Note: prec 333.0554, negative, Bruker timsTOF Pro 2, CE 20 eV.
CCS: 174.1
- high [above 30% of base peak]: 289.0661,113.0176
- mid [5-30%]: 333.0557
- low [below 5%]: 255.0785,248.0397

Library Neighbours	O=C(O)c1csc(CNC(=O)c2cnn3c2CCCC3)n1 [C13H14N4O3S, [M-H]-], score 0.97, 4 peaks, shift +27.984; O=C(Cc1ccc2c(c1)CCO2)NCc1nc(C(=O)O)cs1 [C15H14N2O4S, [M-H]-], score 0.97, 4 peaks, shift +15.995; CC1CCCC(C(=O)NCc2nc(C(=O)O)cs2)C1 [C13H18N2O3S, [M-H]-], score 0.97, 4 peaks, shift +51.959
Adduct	[M-H]-
Candidate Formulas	C23H10O3 (-1.0 ppm), C15H14N2O5S (+1.0 ppm), C7H14Cl2F2N8O (-2.7 ppm), C16H16ClN2O2P (-3.3 ppm); 102 CHNOPSFCl formulas within 10 ppm
Formula	C15H14N2O5S
Smiles	O=C(Cc1ccc2c(c1)OCCO2)NCc1nc(C(=O)O)cs1
Name	2-{[2-(2,3-dihydro-1,4-benzodioxin-6-yl)acetamido]methyl}-1,3-thiazole-4-carboxylic acid
